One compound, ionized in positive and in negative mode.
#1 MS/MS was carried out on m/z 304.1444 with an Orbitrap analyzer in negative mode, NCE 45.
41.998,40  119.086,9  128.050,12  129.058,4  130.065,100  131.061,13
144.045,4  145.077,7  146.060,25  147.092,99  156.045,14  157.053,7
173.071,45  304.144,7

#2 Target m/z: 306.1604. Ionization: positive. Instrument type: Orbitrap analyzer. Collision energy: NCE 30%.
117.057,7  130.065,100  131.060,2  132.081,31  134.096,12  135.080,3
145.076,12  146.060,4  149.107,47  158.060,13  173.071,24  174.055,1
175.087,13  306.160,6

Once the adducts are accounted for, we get 305.1517 from 304.1444 as [M-H]-, 305.1531 from 306.1604 as [M+H]+.
FORMULA	C19H19N3O
FRAGMENTS	from the [M-H]- precursor, 173.071 C10H9N2O-; 147.092 C9H11N2-; 146.060 C9H8NO-; 130.065 C9H8N-; 41.998 CNO-
SMILES	Cc1ccc(C=NNC(=O)Cc2c[nH]c3ccccc23)c(C)c1
